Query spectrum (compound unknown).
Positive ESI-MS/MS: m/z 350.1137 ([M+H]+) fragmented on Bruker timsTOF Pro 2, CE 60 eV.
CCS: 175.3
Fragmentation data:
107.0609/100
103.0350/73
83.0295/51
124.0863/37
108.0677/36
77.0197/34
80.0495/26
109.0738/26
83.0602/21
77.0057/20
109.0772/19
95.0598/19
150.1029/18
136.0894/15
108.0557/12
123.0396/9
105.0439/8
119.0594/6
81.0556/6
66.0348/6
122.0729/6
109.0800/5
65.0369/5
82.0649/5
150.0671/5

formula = C14H18F3N3O2S
smiles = Cn1cc(C2CS(=O)CCN2C(=O)CC2(C(F)(F)F)CC2)cn1
